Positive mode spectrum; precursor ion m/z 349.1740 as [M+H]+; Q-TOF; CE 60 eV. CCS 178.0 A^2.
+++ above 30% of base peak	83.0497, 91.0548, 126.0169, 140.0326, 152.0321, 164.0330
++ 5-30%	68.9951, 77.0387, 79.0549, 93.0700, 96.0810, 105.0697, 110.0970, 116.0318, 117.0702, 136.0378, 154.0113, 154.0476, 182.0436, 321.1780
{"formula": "C16H23F3N2O3", "smiles": "CC1(C(=O)N2CCC(C3OCCC3NC(=O)C(F)(F)F)CC2)CC1"}
